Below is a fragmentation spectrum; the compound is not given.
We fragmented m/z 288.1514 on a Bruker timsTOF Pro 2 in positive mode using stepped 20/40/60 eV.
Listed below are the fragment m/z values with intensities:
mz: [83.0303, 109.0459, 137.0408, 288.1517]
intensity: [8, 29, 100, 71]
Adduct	[M+H]+
Neutral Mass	287.1434
Precursor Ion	C16H19FN3O+
Fragments	137.0408 C8H6FO+, 109.0459 C7H6F+
Diagnostic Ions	109.0459 = fluorobenzyl
Formula	C16H18FN3O
Rdbe	9
Groups	amide; benzene ring; piperidine; pyrazole; aryl fluoride
Smiles	c1(C2CCN(C(=O)c3cc(C)ccc3F)CC2)cn[nH]c1
Name	1-(2-fluoro-5-methylbenzoyl)-4-(1H-pyrazol-4-yl)piperidine
